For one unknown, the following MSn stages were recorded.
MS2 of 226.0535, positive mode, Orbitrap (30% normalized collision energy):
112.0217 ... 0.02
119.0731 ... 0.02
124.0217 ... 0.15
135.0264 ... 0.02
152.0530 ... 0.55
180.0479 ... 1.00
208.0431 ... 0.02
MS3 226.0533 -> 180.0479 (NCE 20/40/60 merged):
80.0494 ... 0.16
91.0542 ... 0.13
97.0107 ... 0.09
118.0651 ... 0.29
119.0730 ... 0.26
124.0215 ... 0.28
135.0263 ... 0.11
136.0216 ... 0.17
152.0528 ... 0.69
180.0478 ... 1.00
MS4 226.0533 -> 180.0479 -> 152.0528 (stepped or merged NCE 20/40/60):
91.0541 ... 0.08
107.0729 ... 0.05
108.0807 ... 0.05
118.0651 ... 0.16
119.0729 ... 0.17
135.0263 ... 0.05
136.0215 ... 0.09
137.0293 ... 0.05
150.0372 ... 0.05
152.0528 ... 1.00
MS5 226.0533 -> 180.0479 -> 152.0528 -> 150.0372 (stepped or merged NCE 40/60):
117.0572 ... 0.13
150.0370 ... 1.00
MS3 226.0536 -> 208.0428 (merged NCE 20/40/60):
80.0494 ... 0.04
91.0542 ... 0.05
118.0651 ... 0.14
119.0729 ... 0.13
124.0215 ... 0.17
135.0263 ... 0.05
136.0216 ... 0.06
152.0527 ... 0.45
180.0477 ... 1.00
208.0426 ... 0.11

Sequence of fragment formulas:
C10H12NO3S+ -(CH2O2)-> C9H10NOS+ -(CO)-> C8H10NS+ -(H2)-> C8H8NS+
C10H12NO3S+ -(H2O)-> C10H10NO2S+
ADDUCT	[M+H]+
FORMULA	C10H11NO3S
SMILES	O=C(O)CN1C(=O)CCCc2sccc21
NAME	2-{5-oxo-4H,5H,6H,7H,8H-thieno[3,2-b]azepin-4-yl}acetic acid
